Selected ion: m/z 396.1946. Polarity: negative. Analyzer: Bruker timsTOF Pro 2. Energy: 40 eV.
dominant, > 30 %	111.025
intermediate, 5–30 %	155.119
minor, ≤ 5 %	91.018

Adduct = [M+HCOO]-
Candidate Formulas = C20H30ClNO2 (-0.3 ppm), C18H26FN3O3 (+1.6 ppm), C15H31Cl2N5 (+2.1 ppm), C15H30FN3O3S (-8.0 ppm), C16H34NO3PS (-9.4 ppm); 33 CHNOPSFCl formulas within 10 ppm
Formula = C18H26FN3O3
Precursor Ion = C19H27FN3O5-
Rdbe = 7
Smiles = CCNC(=O)C1CCCN(C(=O)NC(C)COc2ccc(F)cc2)C1
